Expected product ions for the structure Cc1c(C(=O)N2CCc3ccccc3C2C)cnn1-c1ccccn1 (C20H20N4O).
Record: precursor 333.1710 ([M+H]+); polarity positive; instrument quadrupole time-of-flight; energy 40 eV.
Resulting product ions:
78.034 5 C5H4N+
91.055 3 C7H7+
131.086 8 C10H11+
145.040 7 C8H5N2O+
186.067 100 C10H8N3O+
Collision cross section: 181.7
